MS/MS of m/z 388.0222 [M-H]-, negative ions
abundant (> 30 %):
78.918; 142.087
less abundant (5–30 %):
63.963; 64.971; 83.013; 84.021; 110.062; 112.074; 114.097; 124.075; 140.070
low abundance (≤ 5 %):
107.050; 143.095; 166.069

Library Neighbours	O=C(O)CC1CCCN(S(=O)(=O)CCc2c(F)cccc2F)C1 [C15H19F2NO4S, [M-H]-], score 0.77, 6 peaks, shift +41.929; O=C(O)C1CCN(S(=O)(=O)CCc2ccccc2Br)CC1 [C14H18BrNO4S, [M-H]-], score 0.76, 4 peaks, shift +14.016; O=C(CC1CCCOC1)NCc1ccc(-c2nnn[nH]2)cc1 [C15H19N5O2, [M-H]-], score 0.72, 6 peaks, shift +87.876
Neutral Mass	389.0296
Formula	C15H20BrNO4S
Fragments	142.087 C7H12NO2-, 124.075 C7H10NO-, 84.021 C4H4O2-, 83.013 C4H3O2-, 78.918 Br-
Smiles	O=C(O)CC1CCCN(S(=O)(=O)CCc2ccccc2Br)C1
Instrument	Bruker timsTOF Pro 2
Collision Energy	60 eV
Ccs	179.5
